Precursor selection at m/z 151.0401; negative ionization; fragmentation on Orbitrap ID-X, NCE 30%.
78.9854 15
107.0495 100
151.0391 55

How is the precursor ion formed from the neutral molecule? [M-H]-
Formulas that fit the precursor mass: C8H8O3 (+0.2 ppm), C6H10F2S (+1.6 ppm)
Which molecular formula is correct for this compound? C8H8O3
Class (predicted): Benzene and substituted derivatives
Structural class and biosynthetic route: Shikimates and Phenylpropanoids / Phenylpropanoids (C6-C3)
Notes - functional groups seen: carboxylic acid, alcohol, benzene ring
Inferred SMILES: O=C(O)C(O)c1ccccc1
Where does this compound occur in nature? Pisolithus tinctorius, Pisolithus arhizus, Prunus zippeliana, Prunus persica, among others
